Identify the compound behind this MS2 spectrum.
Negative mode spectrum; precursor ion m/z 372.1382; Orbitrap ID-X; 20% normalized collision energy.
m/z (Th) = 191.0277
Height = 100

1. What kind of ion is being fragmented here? [M-H]-
2. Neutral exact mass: 373.1460
3. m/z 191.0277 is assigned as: C9H7N2OS-
4. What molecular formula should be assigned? C19H23N3O3S
5. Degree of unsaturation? 10
6. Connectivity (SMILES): O=C(CCSCc1nc(=O)c2ccccc2[nH]1)N1C2CCC1CC(O)C2
7. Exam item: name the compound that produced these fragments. 2-{[(3-{3-hydroxy-8-azabicyclo[3.2.1]octan-8-yl}-3-oxopropyl)sulfanyl]methyl}-3,4-dihydroquinazolin-4-one
